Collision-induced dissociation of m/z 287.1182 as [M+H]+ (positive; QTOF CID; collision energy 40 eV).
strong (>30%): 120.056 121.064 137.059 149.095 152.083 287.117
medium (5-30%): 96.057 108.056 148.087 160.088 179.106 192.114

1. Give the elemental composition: C11H18N4O3S
2. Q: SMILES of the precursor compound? COC1CC(CNS(C)(=O)=O)N(c2ccncn2)C1
